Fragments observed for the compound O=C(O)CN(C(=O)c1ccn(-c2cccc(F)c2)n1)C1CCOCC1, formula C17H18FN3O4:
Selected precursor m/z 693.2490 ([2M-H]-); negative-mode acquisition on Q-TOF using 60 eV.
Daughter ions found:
mz, Height
110.0416, 5
134.0416, 3
161.0523, 100
218.0736, 14
254.1092, 5
